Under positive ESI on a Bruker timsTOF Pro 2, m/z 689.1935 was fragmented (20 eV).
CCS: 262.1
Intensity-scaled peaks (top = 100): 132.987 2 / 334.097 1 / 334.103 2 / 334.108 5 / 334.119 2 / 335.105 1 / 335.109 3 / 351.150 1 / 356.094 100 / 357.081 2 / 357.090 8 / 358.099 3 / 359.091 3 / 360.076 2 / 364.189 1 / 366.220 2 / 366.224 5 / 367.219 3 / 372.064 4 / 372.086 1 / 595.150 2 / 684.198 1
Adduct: [2M+Na]+
Neutral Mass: 333.1035
Formula: C17H19NO4S
Precursor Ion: C34H38N2NaO8S2+
Fragments: 356.094 C17H19NNaO4S+
Rdbe: 9
